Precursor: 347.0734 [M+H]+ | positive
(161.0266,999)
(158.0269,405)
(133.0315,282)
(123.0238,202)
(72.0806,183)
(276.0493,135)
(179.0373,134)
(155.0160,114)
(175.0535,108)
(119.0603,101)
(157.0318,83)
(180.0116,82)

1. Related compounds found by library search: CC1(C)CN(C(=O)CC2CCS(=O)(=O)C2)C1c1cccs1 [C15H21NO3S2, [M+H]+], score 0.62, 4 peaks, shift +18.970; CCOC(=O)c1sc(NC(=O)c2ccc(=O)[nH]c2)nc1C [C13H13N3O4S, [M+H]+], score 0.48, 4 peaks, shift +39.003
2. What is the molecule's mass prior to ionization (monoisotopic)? 346.0657
3. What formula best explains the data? C13H18N2O5S2
4. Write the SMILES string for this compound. Cc1ccc(S(=O)(=O)NNC(=O)CC2CCS(=O)(=O)C2)cc1
5. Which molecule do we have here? N'-[(1,1-dioxidotetrahydro-3-thienyl)acetyl]-4-methylbenzenesulfonohydrazide
6. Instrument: Orbitrap ID-X
7. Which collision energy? NCE 30
